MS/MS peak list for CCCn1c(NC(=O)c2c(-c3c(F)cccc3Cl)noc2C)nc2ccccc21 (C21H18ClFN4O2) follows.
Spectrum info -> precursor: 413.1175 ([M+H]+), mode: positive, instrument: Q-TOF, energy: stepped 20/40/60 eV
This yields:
STRONG | 168.0013 [C8H4ClFN+] 195.9963 [C9H4ClFNO+] 413.1182 [C21H19ClFN4O2+]
MEDIUM | 134.0714 [C7H8N3+] 140.9904 160.0508 [C8H6N3O+] 176.1184 [C10H14N3+] 202.0976 [C11H12N3O+]
WEAK | 177.1153 360.1377 [C21H17FN4O+]
CCS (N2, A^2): 189.2
